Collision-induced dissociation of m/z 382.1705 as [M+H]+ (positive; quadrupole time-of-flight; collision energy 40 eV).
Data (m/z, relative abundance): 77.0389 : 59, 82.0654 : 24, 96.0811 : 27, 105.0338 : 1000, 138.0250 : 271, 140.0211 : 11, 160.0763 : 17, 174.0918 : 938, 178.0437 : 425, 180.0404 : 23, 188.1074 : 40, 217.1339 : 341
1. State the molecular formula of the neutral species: C20H23N5OS
2. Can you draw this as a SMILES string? Cn1cc(-c2csc(CN3CCC(NC(=O)c4ccccc4)CC3)n2)cn1
